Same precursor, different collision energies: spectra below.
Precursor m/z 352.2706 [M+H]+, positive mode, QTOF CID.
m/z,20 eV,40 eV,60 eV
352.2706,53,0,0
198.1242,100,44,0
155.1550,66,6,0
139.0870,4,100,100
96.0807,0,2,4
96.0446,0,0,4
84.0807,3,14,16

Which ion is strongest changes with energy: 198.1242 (C9H16N3O2+) at the low end, 139.0870 (C7H11N2O+) at the high end.
Q: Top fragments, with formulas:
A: 198.1242 C9H16N3O2+, 155.1550 C9H19N2+, 139.0870 C7H11N2O+, 84.0807 C5H10N+
Q: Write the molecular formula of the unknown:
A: C18H33N5O2
Q: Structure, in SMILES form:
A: CNC(=O)CN1CCC(NC(=O)N2CCCC(N3CCCC3)C2)CC1
